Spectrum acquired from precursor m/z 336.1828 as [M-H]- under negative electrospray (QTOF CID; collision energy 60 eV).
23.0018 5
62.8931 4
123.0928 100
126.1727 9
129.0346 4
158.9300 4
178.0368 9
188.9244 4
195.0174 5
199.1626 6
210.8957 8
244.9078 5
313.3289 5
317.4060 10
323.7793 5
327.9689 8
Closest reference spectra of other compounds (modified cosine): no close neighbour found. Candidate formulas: C19H23N5O (-0.5 ppm), C18H27NO5 (+3.4 ppm), C14H29FN3O3P (-8.8 ppm); 21 CHNOPSFCl formulas within 10 ppm. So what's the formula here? C19H23N5O. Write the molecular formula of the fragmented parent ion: C19H22N5O-. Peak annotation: 123.0928 C7H11N2-. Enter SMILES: CC(C)c1cc(C(=O)N(C)Cc2cc(-c3ccccc3)[nH]n2)n(C)n1.
